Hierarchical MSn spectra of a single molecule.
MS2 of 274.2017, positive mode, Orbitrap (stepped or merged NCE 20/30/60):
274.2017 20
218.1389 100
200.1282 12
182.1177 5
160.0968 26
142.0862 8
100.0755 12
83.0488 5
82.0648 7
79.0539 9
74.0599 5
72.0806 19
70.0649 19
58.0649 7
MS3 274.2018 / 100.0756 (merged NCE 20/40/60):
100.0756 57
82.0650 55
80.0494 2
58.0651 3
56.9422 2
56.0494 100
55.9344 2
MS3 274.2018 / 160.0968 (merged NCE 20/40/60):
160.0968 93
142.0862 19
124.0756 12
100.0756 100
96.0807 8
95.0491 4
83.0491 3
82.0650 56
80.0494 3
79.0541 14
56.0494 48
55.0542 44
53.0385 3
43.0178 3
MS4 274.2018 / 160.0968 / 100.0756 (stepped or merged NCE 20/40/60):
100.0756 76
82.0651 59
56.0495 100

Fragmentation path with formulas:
C14H28NO4+, minus C9H18O3 gives C5H10NO+
C14H28NO4+, minus C7H14O gives C7H14NO3+, minus C2H4O2 gives C5H10NO+
Question: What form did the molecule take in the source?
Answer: [M+H]+
Question: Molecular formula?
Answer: C14H27NO4
Question: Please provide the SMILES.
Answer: CC(C)(C)OC(=O)CC1CC(CCN)OC(C)(C)O1
